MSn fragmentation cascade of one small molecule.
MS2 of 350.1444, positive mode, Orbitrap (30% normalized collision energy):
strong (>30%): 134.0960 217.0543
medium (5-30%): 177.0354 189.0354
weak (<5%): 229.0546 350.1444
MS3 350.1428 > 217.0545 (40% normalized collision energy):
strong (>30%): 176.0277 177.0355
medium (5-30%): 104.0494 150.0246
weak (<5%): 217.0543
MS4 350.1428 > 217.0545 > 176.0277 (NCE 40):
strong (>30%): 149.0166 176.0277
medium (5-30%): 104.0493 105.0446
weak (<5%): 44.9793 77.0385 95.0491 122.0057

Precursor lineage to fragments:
C19H20N5S+ -(C9H11N)-> C10H9N4S+ -(C2H3N)-> C8H6N3S+
Question: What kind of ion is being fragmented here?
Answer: [M+H]+
Question: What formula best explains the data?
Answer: C19H19N5S
Question: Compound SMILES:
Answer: Cc1cc(C)ccc1NCc1nnc(SCC#N)n1-c1ccccc1
